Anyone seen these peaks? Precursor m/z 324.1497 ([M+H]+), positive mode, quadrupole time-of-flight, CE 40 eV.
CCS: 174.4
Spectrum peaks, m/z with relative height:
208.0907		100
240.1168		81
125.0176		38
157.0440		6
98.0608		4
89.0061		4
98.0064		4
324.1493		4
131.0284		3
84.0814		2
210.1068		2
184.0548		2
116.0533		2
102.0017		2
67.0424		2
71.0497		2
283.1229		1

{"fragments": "240.1168 C11H18N3OS+; 208.0907 C10H14N3S+; 125.0176 C5H5N2S+; 98.0608 C5H8NO+", "formula": "C14H21N5O2S", "groups": "methoxy; aniline nitrogen; pyrrolidine", "smiles": "COC1CC(c2nnc(C)o2)N(c2nc(C(C)(C)C)ns2)C1"}
